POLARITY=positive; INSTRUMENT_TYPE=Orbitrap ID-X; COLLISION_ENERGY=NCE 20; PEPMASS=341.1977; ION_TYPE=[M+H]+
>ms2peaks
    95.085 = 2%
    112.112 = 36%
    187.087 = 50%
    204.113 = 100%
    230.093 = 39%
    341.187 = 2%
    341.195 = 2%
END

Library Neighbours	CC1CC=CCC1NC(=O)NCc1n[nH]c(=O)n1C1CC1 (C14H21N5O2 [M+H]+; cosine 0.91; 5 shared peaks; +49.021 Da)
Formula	C19H24N4O2
Fragments	230.093 C12H12N3O2+, 204.113 C11H14N3O+, 187.087 C11H11N2O+, 112.112 C7H14N+
Groups	urea, benzene ring
Smiles	CC(Cn1ncc2ccccc2c1=O)NC(=O)NC1CC2CCC1C2
